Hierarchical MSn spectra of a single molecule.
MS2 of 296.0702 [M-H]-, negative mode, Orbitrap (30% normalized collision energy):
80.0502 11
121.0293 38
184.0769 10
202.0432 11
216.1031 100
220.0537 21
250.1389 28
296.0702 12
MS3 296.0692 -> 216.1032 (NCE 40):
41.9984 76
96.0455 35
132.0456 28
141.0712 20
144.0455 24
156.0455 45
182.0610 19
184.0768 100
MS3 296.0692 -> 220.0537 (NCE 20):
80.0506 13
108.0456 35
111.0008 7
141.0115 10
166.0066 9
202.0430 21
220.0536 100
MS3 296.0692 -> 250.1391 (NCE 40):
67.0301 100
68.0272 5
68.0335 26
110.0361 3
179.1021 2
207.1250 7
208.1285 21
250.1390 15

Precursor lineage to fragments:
C14H15ClNO4- -(CHClO2)-> C13H14NO2-
C14H15ClNO4- -(C2H4O3)-> C12H11ClNO-
From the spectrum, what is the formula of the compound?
C14H16ClNO4
Any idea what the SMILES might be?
COC1CCN(C(=O)c2ccc(C(=O)O)cc2Cl)CC1
